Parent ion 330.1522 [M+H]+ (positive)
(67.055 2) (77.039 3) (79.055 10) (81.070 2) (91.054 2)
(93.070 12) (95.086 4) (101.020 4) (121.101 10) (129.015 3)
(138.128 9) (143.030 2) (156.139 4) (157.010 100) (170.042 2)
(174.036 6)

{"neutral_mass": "329.1439", "formula": "C16H21F2NO4", "smiles": "O=C(NC(CO)C(O)C1CCCCC1)c1ccc(O)c(F)c1F", "instrument": "Bruker timsTOF Pro 2", "collision_energy": "40 eV", "ccs": "175.4"}
